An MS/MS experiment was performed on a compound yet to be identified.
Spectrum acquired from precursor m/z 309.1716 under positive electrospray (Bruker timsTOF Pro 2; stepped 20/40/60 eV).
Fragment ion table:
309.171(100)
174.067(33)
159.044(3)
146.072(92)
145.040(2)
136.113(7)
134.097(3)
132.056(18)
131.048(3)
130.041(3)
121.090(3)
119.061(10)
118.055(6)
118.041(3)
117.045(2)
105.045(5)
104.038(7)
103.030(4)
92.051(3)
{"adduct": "[M+H]+", "formula": "C18H20N4O", "smiles": "Cc1cc(C)c(NC(=O)CN(C)c2ccc(C#N)nc2)c(C)c1"}
